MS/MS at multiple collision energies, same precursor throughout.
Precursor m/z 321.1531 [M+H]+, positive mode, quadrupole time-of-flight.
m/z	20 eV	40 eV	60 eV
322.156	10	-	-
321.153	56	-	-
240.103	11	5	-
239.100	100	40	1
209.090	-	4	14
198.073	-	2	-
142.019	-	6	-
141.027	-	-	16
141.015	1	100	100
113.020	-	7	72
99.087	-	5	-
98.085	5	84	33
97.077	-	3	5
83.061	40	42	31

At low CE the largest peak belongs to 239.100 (C12H13F2N2O+); by high CE, 141.015 (C7H3F2O+) is largest.
1. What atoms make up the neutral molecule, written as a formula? C16H18F2N4O
2. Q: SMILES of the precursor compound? CN1CCN(C(=O)c2ccc(F)c(F)c2)CC1c1nccn1C
